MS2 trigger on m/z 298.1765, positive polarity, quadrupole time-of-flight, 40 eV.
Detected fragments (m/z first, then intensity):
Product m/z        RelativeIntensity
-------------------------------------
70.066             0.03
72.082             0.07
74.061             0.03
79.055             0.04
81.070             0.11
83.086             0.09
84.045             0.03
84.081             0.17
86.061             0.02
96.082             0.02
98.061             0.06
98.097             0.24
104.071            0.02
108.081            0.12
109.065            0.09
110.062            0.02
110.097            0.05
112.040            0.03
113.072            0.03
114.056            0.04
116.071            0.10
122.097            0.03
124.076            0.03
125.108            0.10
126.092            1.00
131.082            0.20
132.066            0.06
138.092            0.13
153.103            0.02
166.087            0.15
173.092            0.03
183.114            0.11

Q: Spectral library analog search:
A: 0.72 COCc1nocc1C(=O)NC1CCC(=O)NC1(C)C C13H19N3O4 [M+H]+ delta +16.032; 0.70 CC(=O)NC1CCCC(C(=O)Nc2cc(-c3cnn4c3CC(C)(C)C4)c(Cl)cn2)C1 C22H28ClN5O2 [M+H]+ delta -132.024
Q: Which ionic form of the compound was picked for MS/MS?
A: [M+H]+
Q: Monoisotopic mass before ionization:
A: 297.1689
Q: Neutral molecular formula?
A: C14H23N3O4
Q: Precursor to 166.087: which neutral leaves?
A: C5H12N2O2
Q: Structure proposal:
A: CC(=O)N1CC(OCC(=O)NC2CCC(=O)NC2(C)C)C1
Q: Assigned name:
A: 2-[(1-acetylazetidin-3-yl)oxy]-N-(2,2-dimethyl-6-oxopiperidin-3-yl)acetamide
